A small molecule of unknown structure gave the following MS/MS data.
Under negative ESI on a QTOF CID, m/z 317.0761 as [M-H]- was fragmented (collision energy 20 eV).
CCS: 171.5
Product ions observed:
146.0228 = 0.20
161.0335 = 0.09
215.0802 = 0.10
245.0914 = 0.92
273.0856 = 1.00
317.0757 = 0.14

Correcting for [M-H]-, the parent compound comes out at 317.0761 + 1.0073 = 318.0834 Da.
74 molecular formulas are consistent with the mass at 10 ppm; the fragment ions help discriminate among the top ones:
C9H19ClN2O8 +1.2 ppm, 100%
C13H13F3N2O4 +2.0 ppm, 100%
C9H15N6O5P -2.4 ppm, 100%
C11H10N8O4 +2.8 ppm, 100%
C10H15ClN6O4 -3.0 ppm, 100%
The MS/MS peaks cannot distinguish C13H13F3N2O4 from C11H10N8O4. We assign C13H13F3N2O4 (+2.0 ppm error, RDBE 7).
Product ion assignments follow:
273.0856 C12H12F3N2O2-, loss of carbon dioxide (CO2)
245.0914 C11H12F3N2O-, loss of C2O3
215.0802 C10H10F3N2-, loss of C3H2O4
161.0335 C6H4F3N2-, loss of C7H8O4
146.0228 C6H3F3N-, loss of C7H9NO4
Everything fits O=C(NC1(C(=O)O)CCOCC1)c1ccc(C(F)(F)F)cn1, a C13H13F3N2O4 molecule.
